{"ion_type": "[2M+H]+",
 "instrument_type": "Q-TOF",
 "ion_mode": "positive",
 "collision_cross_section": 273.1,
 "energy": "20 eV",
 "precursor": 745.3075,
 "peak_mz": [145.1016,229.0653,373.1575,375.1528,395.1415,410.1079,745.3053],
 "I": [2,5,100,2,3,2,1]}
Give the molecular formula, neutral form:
C20H24N2O3S
What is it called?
N-(3,3-dimethyl-2,3-dihydro-1H-inden-1-yl)-3-methanesulfonamido-4-methylbenzamide
What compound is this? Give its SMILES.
Cc1ccc(C(=O)NC2CC(C)(C)c3ccccc32)cc1NS(C)(=O)=O
